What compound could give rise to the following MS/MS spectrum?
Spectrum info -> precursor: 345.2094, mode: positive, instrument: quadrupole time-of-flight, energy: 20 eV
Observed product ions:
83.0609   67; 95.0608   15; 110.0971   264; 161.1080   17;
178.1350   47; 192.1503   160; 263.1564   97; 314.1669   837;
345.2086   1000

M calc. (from [M+H]+): 345.2094 - 1.0073 = 344.2021 Da
Mass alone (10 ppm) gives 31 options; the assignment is C19H25FN4O, error +2.6 ppm, RDBE 9.
Explained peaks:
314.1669 C18H21FN3O+, loss of methylamine (CH5N)
263.1564 C15H20FN2O+, loss of C4H6N2
110.0971 C7H12N+, loss of C12H14FN3O
83.0609 C4H7N2+, loss of C15H19FN2O
Fragment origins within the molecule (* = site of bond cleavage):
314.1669 *CCCC(CNC(=O)Cc1ccccc1F)C(*)c1cncn1C
263.1564 *C1C(CNC(=O)Cc2ccccc2F)CCCN1C
110.0971 *CC1CCCN(C)C1*
83.0609 *c1cncn1C
Identified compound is 2-(2-fluorophenyl)-N-{[(2R,3S)-1-methyl-2-(1-methyl-1H-imidazol-5-yl)piperidin-3-yl]methyl}acetamide; C19H25FN4O; CN1CCCC(CNC(=O)Cc2ccccc2F)C1c1cncn1C
No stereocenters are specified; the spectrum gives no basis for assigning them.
